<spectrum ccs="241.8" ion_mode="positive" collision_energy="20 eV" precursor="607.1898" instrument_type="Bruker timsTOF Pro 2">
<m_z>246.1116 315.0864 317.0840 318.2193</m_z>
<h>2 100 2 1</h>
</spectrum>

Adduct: [2M+Na]+
Formula: C13H16N4O2S
